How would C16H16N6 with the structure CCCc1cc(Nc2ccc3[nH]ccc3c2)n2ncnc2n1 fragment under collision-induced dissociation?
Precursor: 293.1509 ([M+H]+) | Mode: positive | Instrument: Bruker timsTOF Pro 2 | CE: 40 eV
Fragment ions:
mass = { 95.036, 109.052, 116.051, 135.068, 137.083, 143.061, 151.099, 161.083, 180.069, 181.078, 209.108, 222.091, 237.102, 251.129, 263.106, 264.113, 266.141, 293.152 };
relInt = { 362, 345, 179, 58, 999, 45, 223, 52, 56, 53, 306, 183, 105, 101, 145, 548, 96, 910 };
annotation = ["", "", "C8H6N+", "C6H7N4+", "", "", "", "C8H9N4+", "", "", "", "", "", "", "C14H11N6+", "C14H12N6+", "", "C16H17N6+"]
CCS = 173.2
